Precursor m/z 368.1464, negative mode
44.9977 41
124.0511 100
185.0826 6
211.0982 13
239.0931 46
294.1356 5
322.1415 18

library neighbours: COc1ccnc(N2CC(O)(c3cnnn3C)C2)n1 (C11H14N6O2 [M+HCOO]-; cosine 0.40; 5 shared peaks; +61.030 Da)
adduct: [M+HCOO]-
candidate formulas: C18H26ClNS (+2.3 ppm), C16H17N7O (-3.9 ppm), C16H22FN3OS (+4.4 ppm); 17 CHNOPSFCl formulas within 5 ppm
formula: C16H17N7O
precursor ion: C17H18N7O3-
neutral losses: CH2O2 (formic acid from the adduct) to 322.1415
groups: alcohol, pyridine, pyrimidine
smiles: Cc1cc(N2CC(O)(c3cnnn3C)C2)nc(-c2ccccn2)n1
instrument: Orbitrap ID-X
collision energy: 20% (normalized)
